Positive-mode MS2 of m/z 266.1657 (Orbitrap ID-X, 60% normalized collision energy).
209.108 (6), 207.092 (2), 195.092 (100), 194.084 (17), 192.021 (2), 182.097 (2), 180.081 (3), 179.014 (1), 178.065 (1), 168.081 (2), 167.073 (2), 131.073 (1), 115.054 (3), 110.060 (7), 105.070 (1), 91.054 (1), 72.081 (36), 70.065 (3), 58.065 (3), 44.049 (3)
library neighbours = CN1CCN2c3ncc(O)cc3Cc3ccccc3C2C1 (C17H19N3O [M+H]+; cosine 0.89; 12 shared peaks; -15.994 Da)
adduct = [M+H]+
formula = C17H19N3
fragments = 195.092 C13H11N2+, 194.084 C13H10N2+, 72.081 C4H10N+
rdbe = 10
groups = tertiary amine, benzene ring, pyridine, piperazine
smiles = CN1CCN2c3ncccc3Cc3ccccc3C2C1
name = mirtazapine
